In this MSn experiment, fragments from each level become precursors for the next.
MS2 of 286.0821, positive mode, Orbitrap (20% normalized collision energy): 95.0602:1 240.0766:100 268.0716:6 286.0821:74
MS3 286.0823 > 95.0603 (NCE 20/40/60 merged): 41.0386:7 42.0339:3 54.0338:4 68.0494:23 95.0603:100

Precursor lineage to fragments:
C14H12N3O4+ -(C9H5NO4)-> C5H7N2+
Adduct:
[M+H]+
Formula:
C14H11N3O4
State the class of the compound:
Organic acids and derivatives > Carboxylic acids and derivatives > Amino acids, peptides, and analogues
What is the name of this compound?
phathalic-anhydride L-histidine
Annotation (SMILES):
O=C(O)C(Cc1cnc[nH]1)N1C(=O)c2ccccc2C1=O
